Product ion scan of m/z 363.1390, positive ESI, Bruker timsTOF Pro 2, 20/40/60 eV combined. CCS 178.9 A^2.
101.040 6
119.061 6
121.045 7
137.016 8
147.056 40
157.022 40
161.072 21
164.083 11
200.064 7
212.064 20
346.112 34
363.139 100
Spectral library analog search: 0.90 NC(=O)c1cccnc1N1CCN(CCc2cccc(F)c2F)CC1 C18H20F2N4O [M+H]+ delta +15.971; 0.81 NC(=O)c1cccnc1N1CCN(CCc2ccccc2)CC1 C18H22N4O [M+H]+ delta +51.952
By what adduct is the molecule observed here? [M+H]+
Possible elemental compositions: C18H20ClFN4O (+2.1 ppm), C12H27O10P (-6.8 ppm), C21H16F2N4 (-7.1 ppm), C15H30Cl2FO2P (-7.5 ppm), C11H25ClFN4O4P (+8.6 ppm); 104 CHNOPSFCl formulas within 10 ppm
Candidate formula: C18H20ClFN4O
What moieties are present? amide, tertiary amine, benzene ring, pyridine, piperazine, aryl fluoride, aryl chloride
Which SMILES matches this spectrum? NC(=O)c1cccnc1N1CCN(CCc2c(F)cccc2Cl)CC1
